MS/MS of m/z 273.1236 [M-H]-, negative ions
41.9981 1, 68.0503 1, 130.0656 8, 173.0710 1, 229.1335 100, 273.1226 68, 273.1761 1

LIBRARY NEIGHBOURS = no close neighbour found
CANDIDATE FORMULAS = C10H19ClN6O (0.0 ppm), C11H22F3O2P (-0.3 ppm), C9H19N6O2P (+0.6 ppm), C12H22ClF3O (-0.9 ppm), C15H18N2O3 (-3.2 ppm); 10 CHNOPSFCl formulas within 5 ppm
FORMULA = C15H18N2O3
RDBE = 8
CLASS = Organic acids and derivatives / Carboxylic acids and derivatives
SMILES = CC(C)C(NC(=O)c1ccc2c(ccn2C)c1)C(=O)O
INSTRUMENT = Orbitrap ID-X, MSn scans merged into one pseudo-MS2
COLLISION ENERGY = merged NCE 20/30/40/60
